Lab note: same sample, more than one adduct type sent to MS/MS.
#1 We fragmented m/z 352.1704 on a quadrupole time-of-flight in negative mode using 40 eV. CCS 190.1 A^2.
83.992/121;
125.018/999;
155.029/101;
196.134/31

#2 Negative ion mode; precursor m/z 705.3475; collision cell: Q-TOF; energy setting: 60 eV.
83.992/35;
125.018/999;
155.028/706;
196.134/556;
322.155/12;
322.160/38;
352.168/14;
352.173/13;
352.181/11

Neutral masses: 353.1777 from 352.1704 as [M-H]-; 353.1774 from 705.3475 as [2M-H]-.
Proposed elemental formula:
C17H27N3O3S
Label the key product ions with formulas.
from the [2M-H]- precursor, 322.160 C16H24N3O2S-, 196.134 C11H18NO2-, 155.028 C6H7N2OS-, 125.018 C5H5N2S-, 83.992 C3H2NS-
Enter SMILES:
CC1CC(C)(C)CC(CO)(NC(=O)Nc2nc3c(s2)COCC3)C1
What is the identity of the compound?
1-[1-(hydroxymethyl)-3,3,5-trimethylcyclohexyl]-3-{4H,6H,7H-pyrano[4,3-d][1,3]thiazol-2-yl}urea
